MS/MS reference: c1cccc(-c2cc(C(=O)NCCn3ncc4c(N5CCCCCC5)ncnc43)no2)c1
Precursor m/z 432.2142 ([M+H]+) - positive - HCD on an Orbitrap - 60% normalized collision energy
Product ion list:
55.0539 (4, C4H7+), 103.0537 (2), 105.0330 (9), 136.0614 (5), 148.0613 (5, C6H6N5+), 171.0550 (7, C10H7N2O+), 190.0494 (7), 215.0814 (10, C12H11N2O2+), 218.1399 (100, C11H16N5+), 230.1403 (3, C12H16N5+), 244.1556 (9, C13H18N5+), 287.1616 (21, C14H19N6O+)
